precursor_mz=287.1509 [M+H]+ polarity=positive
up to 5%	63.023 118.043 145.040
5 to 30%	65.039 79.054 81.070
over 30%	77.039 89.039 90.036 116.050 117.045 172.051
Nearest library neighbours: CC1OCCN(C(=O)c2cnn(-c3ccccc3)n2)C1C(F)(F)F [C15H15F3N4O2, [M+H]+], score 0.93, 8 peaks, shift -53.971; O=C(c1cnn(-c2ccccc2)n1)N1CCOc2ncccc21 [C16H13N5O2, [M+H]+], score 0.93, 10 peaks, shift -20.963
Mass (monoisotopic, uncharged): 286.1430
Based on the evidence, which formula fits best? C15H18N4O2
Motif-indicating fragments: 77.039 = phenyl
What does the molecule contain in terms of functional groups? amide; benzene ring
Compound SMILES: c1nn(-c2ccccc2)nc1C(=O)NC(C)C1CCCO1
Chemical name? N-[1-(oxolan-2-yl)ethyl]-2-phenyl-2H-1,2,3-triazole-4-carboxamide
Which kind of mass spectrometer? Bruker timsTOF Pro 2
Collision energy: 60 eV
Collision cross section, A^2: 167.9
